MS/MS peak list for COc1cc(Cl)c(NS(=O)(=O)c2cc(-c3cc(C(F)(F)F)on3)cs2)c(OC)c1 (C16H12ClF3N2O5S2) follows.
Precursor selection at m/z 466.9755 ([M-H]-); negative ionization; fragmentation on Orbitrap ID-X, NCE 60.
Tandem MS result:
strong, >30%: [136.0007 217.9885]
medium, 5-30%: [65.9979 147.9855]
weak, <5%: [68.9952 81.9750 135.0057 160.0009]
